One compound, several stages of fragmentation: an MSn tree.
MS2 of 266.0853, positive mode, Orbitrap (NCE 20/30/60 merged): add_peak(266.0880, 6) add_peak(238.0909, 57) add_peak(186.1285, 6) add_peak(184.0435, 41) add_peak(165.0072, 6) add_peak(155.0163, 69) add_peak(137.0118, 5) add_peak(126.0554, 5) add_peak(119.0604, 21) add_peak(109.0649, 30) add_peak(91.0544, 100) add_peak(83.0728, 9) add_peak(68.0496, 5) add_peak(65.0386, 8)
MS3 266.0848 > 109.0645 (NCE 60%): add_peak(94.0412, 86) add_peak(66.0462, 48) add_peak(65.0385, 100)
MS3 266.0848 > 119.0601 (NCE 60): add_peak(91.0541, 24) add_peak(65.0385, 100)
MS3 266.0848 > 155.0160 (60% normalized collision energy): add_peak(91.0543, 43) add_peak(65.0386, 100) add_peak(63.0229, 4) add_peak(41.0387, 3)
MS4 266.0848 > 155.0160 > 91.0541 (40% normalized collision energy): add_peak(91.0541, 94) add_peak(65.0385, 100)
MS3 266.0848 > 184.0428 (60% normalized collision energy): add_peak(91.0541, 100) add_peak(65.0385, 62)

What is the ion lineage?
C13H16NO3S+ -(C6H9NO)-> C7H7O2S+ -(O2S)-> C7H7+
C13H16NO3S+ -(C5H6O)-> C8H10NO2S+
- Adduct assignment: [M+H-H2O]+
- Give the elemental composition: C13H17NO4S
- Annotated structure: Cc1ccc(S(=O)(=O)N2CCCC(C(=O)O)C2)cc1
